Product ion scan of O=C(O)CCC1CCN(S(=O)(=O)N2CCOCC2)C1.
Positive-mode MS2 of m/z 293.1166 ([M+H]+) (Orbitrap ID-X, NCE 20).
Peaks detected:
m/z 80.0494 (I 3.2) "C5H6N+", m/z 84.0443 (I 11.7) "C4H6NO+", m/z 86.0600 (I 4.9) "C4H8NO+", m/z 88.0756 (I 4.1) "C4H10NO+", m/z 124.0757 (I 4.9) "C7H10NO+", m/z 126.0913 (I 27.3) "C7H12NO+", m/z 128.1069 (I 9.2) "C7H14NO+", m/z 195.1494 (I 26.3), m/z 211.1444 (I 25.7), m/z 231.0801 (I 5.6) "C9H15N2O3S+", m/z 275.1064 (I 100.0) "C11H19N2O4S+", m/z 293.1169 (I 13.7) "C11H21N2O5S+"
